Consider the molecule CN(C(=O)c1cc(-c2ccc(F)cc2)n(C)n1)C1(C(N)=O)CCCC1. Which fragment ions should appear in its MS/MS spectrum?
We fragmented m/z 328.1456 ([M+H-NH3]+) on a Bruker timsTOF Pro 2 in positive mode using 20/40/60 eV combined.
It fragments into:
107.0298 (2), 134.0409 (29), 203.0629 (100, C11H8FN2O+), 300.1517 (48, C17H19FN3O+), 328.1463 (7, C18H19FN3O2+)
